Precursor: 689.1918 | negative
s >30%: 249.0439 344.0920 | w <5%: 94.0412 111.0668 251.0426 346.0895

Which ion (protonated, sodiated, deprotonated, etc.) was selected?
[2M-H]-
Neutral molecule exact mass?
345.0993
Assigned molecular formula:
C16H16ClN5O2
Write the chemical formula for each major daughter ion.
344.0920 C16H15ClN5O2-, 249.0439 C12H10ClN2O2-, 94.0412 C4H4N3-
What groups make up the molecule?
amide, benzene ring, aryl chloride
Structure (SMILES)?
CC(NC(=O)CCc1ncc(-c2ccc(Cl)cc2)o1)c1nc[nH]n1
MS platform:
Bruker timsTOF Pro 2
Which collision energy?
stepped 20/40/60 eV
Collision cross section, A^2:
244.8
